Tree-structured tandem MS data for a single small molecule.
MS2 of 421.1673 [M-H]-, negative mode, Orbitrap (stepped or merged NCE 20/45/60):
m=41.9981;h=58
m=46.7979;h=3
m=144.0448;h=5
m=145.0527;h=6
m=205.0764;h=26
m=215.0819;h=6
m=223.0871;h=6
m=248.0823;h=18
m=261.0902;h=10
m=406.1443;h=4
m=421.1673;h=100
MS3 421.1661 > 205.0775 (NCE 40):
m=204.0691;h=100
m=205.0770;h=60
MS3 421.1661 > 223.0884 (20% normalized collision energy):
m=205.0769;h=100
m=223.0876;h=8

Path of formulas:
C26H21N4O2- -(C12H12N2O2)-> C14H9N2-
Identify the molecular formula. C26H22N4O2. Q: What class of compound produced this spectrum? Organoheterocyclic compounds / Quinolines and derivatives. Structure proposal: COc1ccc2[nH]cc(CCNC(=O)c3cc(-c4ccccn4)nc4ccccc34)c2c1. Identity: N-[2-(5-METHOXY-1H-INDOL-3-YL)ETHYL]-2-(PYRIDIN-2-YL)QUINOLINE-4-CARBOXAMIDE.
